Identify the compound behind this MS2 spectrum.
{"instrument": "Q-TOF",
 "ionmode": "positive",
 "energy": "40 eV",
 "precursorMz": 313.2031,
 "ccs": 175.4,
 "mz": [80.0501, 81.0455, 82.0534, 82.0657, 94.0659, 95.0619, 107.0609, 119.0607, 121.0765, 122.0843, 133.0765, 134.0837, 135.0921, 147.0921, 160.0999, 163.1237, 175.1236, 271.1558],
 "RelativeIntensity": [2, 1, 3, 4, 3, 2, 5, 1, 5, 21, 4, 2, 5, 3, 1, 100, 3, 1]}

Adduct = [M+H]+
Neutral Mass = 312.1950
Precursor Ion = C18H25N4O+
Formula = C18H24N4O
Rdbe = 9
Smiles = CC1(C)CN(C(=O)C2(C#N)CC(C)C2)C1c1nccn1C1CC1
